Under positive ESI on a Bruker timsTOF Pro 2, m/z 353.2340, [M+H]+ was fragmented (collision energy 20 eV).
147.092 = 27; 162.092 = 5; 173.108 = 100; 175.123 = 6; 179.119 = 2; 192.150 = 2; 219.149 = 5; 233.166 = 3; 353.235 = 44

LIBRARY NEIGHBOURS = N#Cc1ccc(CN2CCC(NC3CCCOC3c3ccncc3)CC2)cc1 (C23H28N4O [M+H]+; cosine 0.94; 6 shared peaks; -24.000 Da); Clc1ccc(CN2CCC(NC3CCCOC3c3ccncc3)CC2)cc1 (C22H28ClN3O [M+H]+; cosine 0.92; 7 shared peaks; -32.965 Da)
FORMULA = C21H28N4O
FRAGMENTS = 175.123 C11H15N2+; 173.108 C11H13N2+; 147.092 C9H11N2+
GROUPS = secondary amine, tertiary amine, pyridine, piperidine
SMILES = c1cncc(CN2CCC(NC3CCCOC3c3ccncc3)CC2)c1
